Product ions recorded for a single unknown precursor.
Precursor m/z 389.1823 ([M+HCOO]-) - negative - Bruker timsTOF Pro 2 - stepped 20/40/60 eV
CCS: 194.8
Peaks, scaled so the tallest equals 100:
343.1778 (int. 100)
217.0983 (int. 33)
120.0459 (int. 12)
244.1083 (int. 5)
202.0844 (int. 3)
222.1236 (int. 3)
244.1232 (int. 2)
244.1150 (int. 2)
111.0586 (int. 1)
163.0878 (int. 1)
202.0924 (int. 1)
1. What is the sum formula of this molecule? C18H24N4O3
2. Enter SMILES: CC(=O)NC(C)(C)c1noc(C(NC(=O)c2ccccc2)C(C)C)n1
